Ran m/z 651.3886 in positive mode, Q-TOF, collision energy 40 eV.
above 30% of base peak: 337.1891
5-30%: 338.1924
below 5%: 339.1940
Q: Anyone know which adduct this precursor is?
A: [2M+Na]+
Q: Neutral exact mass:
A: 314.1994
Q: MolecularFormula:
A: C19H26N2O2
